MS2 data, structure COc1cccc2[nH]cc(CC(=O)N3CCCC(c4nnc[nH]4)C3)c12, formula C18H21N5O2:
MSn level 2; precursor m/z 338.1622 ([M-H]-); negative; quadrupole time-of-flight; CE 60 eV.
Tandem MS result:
MZ = 81.033, 82.041, 94.041, 107.049, 144.046, 149.083, 151.099, 157.053
norm. int. = 8, 29, 8, 3, 3, 12, 100, 4
